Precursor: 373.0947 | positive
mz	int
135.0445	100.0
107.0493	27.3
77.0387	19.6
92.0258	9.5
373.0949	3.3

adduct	[M+H]+
neutral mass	372.0868
candidate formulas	C15H15F3N4O2S (+1.7 ppm), C9H18ClFN8O3S (-5.6 ppm), C12H22ClN2O7P (+5.7 ppm); 155 CHNOPSFCl formulas within 10 ppm
formula	C15H15F3N4O2S
diagnostic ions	135.0445 = methylenedioxybenzyl or methoxybenzoyl; 77.0387 = phenyl
rdbe	9
smiles	c1cc(OC)cc(C(=O)N2CCN(c3nc(C(F)(F)F)ns3)CC2)c1
instrument	Bruker timsTOF Pro 2
collision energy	stepped 20/40/60 eV
ccs	186.2
